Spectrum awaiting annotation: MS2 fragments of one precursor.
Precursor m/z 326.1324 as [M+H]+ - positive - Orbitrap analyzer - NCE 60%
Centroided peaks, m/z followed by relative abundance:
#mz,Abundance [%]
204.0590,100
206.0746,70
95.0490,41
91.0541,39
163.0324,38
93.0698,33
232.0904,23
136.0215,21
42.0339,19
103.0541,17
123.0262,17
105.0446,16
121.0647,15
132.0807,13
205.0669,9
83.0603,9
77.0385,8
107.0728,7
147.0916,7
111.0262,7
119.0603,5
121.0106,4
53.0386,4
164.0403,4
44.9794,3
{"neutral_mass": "325.1249", "precursor_ion": "C18H20N3OS+", "fragments": "232.0904 C12H14N3S+; 206.0746 C10H12N3S+; 204.0590 C10H10N3S+; 123.0262 C7H7S+; 103.0541 C8H7+; 95.0490 C6H7O+; 93.0698 C7H9+; 91.0541 C7H7+", "diagnostic_ions": "77.0385 = phenyl", "formula": "C18H19N3OS", "rdbe": "11", "groups": "thioether; benzene ring", "smiles": "Cc1cccc(-n2c(C)nnc2SCCOc2ccccc2)c1", "name": "3-methyl-4-(3-methylphenyl)-5-(2-phenoxyethylsulfanyl)-1,2,4-triazole"}
